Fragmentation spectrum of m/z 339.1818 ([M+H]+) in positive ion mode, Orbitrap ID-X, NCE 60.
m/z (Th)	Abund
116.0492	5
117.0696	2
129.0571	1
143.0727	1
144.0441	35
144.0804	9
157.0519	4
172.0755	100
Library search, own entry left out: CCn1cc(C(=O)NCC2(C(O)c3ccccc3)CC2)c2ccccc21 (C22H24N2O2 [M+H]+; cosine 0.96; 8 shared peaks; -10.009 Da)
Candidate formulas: C11H24ClFN8O (-0.1 ppm), C19H22N4O2 (+0.7 ppm), C19H30OS2 (+2.1 ppm), C13H28Cl2N6 (-2.1 ppm); 20 CHNOPSFCl formulas within 5 ppm
Which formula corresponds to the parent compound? C19H22N4O2
What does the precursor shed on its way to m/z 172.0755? C8H13N3O
Substructure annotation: amide, benzene ring, indole, piperidine
Translate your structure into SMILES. CCn1cc(C(=O)N2CCCC(c3nc(C)no3)C2)c2ccccc21
